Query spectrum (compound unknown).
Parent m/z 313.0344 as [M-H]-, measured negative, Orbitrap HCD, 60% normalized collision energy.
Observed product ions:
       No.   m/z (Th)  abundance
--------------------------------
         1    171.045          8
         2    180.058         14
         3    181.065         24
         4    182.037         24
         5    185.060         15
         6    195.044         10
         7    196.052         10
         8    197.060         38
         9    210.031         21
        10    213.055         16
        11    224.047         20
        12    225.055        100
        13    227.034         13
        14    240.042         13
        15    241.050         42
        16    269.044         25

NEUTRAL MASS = 314.0427
PRECURSOR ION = C16H9O7-
FRAGMENTS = 269.044 C15H9O5-, 241.050 C14H9O4-, 227.034 C13H7O4-, 225.055 C14H9O3-, 224.047 C14H8O3-, 213.055 C13H9O3-, 210.031 C13H6O3-, 197.060 C13H9O2-
NEUTRAL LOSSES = CO2 (carbon dioxide) to 269.044
FORMULA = C16H10O7
RDBE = 12
CLASS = Benzenoids > Anthracenes > Anthracenecarboxylic acids and derivatives
NP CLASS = Polyketides; Polycyclic aromatic polyketides
GROUPS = carboxylic acid; ketone; phenol; benzene ring
NAME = Endocrocin
SMILES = Cc1cc2c(c(O)c1C(=O)O)C(=O)c1c(O)cc(O)cc1C2=O
REPORTED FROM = Cortinarius sanguineus, Cortinarius cinnabarinus, Aspergillus fumigatus and others
